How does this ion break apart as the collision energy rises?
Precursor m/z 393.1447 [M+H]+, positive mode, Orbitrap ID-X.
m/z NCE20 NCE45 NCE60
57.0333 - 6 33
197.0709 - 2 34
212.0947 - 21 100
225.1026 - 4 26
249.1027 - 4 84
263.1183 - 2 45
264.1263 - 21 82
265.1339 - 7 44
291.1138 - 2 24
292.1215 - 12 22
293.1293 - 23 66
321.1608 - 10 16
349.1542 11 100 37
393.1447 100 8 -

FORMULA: C22H20N2O5
CLASS: Alkaloids and derivatives / Camptothecins
SMILES: CCc1c2c(nc3ccc(O)cc13)-c1cc3c(c(=O)n1C2)COC(=O)C3(O)CC
NAME: 7-Ethyl-10-hydroxycamptothecin
